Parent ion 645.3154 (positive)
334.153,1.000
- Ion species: [2M+Na]+
- Provide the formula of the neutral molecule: C18H21N3O2
- Instrument: Bruker timsTOF Pro 2
- Energy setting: stepped 20/40/60 eV
- CCS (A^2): 264.4
